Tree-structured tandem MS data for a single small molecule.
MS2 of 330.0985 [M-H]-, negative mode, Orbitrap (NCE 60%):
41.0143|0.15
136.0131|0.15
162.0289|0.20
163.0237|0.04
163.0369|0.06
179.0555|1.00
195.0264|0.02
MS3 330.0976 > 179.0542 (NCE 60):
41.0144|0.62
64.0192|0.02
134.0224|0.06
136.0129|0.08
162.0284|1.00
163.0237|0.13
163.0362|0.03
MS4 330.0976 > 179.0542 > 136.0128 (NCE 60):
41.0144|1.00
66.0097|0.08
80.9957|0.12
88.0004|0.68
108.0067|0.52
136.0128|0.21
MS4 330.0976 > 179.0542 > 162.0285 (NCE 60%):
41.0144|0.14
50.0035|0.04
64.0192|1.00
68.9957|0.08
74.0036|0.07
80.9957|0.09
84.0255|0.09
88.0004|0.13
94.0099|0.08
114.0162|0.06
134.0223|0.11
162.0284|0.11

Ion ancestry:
C13H12F4N5O- -(C8H6FNO)-> C5H6F3N4- -(C2H5N)-> C3HF3N3-
C13H12F4N5O- -(C8H6FNO)-> C5H6F3N4- -(H3N)-> C5H3F3N3-
Question: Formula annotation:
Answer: C13H13F4N5O
Question: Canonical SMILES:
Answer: C(C)(NC(=O)Nc1cccc(C)c1F)c1nc(C(F)(F)F)n[nH]1
